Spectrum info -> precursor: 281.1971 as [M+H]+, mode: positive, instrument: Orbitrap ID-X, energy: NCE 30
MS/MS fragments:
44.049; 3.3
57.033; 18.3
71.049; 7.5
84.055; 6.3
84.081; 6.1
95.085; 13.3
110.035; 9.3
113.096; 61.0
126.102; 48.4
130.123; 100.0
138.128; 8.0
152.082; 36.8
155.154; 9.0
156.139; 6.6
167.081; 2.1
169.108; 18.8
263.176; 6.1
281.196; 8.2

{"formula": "C14H24N4O2", "smiles": "CC(NC(=O)Nc1ccn(C(C)C)n1)C1CCCCO1"}
